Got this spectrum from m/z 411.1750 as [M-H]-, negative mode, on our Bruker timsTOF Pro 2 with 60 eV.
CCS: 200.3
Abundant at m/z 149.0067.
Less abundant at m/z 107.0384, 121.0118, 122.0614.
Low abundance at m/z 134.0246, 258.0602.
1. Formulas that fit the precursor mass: C23H28N2O3S (+0.5 ppm), C15H24N8O6 (+1.0 ppm), C19H30ClN4O2P (+6.8 ppm); 126 CHNOPSFCl formulas within 10 ppm
2. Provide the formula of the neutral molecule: C23H28N2O3S
3. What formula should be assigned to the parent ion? C23H27N2O3S-
4. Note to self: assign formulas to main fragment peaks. 149.0067 C8H5OS-; 121.0118 C7H5S-; 107.0384 C6H5NO-
5. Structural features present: amide, methoxy, thioether, benzene ring
6. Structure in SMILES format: COc1cccc(NC(=O)c2ccccc2SCC(=O)NCC2CCCCC2)c1
